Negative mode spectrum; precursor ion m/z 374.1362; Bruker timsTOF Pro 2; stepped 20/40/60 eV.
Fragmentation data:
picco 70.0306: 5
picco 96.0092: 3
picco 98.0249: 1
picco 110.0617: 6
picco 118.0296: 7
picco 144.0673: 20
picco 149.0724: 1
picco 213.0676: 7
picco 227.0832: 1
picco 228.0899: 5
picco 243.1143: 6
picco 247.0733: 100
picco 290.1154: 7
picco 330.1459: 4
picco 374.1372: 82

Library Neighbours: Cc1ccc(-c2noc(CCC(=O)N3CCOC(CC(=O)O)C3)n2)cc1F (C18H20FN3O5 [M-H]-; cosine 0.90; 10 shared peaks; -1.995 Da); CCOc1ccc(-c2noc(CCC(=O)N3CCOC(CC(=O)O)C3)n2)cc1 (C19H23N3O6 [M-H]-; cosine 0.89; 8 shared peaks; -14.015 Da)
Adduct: [M-H]-
Neutral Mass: 375.1430
Formula: C18H21N3O6
Smiles: COc1ccc(-c2noc(CCC(=O)N3CCOC(CC(=O)O)C3)n2)cc1
